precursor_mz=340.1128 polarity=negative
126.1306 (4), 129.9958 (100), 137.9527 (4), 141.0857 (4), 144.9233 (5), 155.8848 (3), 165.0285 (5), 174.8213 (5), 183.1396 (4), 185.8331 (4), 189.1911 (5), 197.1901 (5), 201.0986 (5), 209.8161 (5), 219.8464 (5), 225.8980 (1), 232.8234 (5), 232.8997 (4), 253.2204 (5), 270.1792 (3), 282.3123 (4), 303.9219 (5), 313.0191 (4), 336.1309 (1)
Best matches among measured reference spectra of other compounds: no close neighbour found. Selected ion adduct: [M-H]-. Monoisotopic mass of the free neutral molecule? 341.1198. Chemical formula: C18H19N3O2S. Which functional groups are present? amide; thioether; benzene ring; indole. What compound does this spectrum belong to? 2-({[(9-ethyl-9H-carbazol-3-yl)carbamoyl]methyl}sulfanyl)acetamide. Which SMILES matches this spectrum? CCn1c2ccccc2c2cc(NC(=O)CSCC(N)=O)ccc21. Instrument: Bruker timsTOF Pro 2. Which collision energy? 20/40/60 eV combined. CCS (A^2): 211.7.
